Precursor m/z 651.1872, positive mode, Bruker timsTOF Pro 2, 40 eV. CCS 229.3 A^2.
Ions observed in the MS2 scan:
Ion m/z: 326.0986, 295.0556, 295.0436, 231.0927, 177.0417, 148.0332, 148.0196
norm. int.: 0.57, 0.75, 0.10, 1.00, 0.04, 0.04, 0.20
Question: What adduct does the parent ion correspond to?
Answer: [2M+H]+
Question: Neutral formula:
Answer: C14H16FN3O3S
Question: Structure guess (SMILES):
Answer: CNS(=O)(=O)C1CCCN(C(=O)c2ccc(F)c(C#N)c2)C1
